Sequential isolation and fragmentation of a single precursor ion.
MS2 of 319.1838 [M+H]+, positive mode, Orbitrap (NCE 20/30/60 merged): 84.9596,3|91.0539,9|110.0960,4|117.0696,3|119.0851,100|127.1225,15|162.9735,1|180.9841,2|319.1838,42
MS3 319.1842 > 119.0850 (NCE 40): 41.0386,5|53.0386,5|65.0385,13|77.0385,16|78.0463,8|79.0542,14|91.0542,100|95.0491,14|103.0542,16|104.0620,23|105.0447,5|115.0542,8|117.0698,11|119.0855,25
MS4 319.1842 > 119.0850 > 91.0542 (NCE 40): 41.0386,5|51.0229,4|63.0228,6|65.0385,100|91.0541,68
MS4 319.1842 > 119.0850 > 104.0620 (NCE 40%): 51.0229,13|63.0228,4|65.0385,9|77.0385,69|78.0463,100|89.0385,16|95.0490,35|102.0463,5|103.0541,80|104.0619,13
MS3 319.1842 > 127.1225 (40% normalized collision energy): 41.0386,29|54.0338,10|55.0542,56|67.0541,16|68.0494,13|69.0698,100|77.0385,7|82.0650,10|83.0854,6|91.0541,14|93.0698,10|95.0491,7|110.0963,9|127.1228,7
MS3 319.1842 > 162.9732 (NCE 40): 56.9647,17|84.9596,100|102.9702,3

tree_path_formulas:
C18H27N2OS+ -(C9H16N2OS)-> C9H11+ -(C2H4)-> C7H7+
C18H27N2OS+ -(C9H16N2OS)-> C9H11+ -(CH3)-> C8H8+
C18H27N2OS+ -(C11H12OS)-> C7H15N2+
FORMULA	C18H26N2OS
SMILES	C1CCCCC(=NNC(=O)CSCc2cc(C)cc(C)c2)C1
